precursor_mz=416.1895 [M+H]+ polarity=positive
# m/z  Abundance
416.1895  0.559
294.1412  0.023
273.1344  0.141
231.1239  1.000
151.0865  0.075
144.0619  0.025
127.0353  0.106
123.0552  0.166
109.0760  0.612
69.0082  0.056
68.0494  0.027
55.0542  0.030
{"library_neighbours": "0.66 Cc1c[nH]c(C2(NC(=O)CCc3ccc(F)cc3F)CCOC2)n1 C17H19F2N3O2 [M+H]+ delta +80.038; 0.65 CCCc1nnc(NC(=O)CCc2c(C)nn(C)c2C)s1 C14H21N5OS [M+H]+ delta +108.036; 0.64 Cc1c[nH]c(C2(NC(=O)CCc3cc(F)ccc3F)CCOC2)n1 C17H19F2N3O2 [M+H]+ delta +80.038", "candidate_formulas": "C21H23F2N5O2 (+0.6 ppm), C21H26FN5OS (-4.8 ppm), C16H26FN7O3S (+4.9 ppm); 55 CHNOPSFCl formulas within 5 ppm", "formula": "C21H23F2N5O2", "fragments": "273.1344 C14H17N4O2+; 231.1239 C12H15N4O+; 127.0353 C7H5F2+; 123.0552 C6H7N2O+; 109.0760 C6H9N2+", "smiles": "Cc1nn(-c2nc(=O)c(C)c(C)[nH]2)c(C)c1CCC(=O)NCc1c(F)cccc1F", "instrument": "Orbitrap ID-X", "collision_energy": "merged NCE 20/45/60"}
